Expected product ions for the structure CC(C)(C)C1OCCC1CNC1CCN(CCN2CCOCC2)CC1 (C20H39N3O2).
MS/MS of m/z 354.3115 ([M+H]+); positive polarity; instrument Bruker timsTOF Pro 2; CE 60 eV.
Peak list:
70.0652 16 C4H8N+
72.0810 3 C4H10N+
81.0696 5 C6H9+
82.0652 7 C5H8N+
84.0808 21 C5H10N+
86.0965 2 C5H12N+
98.0965 4 C6H12N+
100.0758 7 C5H10NO+
110.0967 7 C7H12N+
112.0751 5 C6H10NO+
112.1123 27 C7H14N+
113.1076 4 C6H13N2+
114.0916 100 C6H12NO+
139.1228 5 C8H15N2+
267.2434 6 C16H31N2O+
